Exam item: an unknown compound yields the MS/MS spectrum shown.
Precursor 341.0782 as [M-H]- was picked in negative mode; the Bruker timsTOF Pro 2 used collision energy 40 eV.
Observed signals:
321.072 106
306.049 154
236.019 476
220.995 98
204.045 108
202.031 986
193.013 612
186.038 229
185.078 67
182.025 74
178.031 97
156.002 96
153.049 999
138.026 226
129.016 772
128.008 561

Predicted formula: C15H16F2N2O3S
Elucidated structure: COC(C)c1nc(CN(C)C(=O)c2c(O)cc(F)cc2F)cs1
Name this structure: 2,4-difluoro-6-hydroxy-N-{[2-(1-methoxyethyl)-1,3-thiazol-4-yl]methyl}-N-methylbenzamide
